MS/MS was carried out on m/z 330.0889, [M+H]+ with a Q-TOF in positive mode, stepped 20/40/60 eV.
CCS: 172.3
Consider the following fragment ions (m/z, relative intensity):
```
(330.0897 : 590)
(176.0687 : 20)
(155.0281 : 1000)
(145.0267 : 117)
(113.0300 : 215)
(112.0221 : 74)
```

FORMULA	C14H14F3N3OS
SMILES	Cc1ncsc1CNC(=O)N(C)Cc1cc(F)c(F)c(F)c1
